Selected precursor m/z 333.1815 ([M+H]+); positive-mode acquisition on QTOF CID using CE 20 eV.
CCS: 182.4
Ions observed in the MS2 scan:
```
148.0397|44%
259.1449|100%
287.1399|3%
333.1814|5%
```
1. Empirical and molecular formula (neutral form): C18H24N2O4
2. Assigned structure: CCCC1(C(=O)OCC)CCCN1C(=O)c1ccc(C(N)=O)cc1
